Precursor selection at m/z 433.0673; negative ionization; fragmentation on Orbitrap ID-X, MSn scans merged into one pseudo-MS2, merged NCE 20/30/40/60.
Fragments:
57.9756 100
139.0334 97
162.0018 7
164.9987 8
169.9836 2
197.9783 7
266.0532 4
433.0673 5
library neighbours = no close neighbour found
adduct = [M-H]-
formula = C18H19ClN6OS2
fragments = 266.0532 C10H12N5S2-; 197.9783 C8H5ClNOS-; 162.0018 C8H4NOS-; 139.0334 C6H7N2S-; 57.9756 CNS-
smiles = Cc1cc(C)nc(SCc2nnc(SCC(=O)Nc3cccc(Cl)c3)n2C)n1
